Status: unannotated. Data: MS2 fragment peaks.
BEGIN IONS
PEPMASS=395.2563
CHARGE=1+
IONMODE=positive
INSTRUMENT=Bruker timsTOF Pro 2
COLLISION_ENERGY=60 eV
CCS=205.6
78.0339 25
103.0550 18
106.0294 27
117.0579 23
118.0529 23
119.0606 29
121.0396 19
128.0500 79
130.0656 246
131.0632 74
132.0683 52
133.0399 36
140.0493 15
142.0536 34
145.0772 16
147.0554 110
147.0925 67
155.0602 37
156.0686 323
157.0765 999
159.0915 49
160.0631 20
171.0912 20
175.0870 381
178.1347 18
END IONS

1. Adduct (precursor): [M+H]+
2. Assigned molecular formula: C22H30N6O
3. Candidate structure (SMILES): Cc1cc(N2CCN(C(=O)c3cccnc3N3CCCC3)CC2)nc(C(C)C)n1
4. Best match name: 4-methyl-2-(propan-2-yl)-6-{4-[2-(pyrrolidin-1-yl)pyridine-3-carbonyl]piperazin-1-yl}pyrimidine
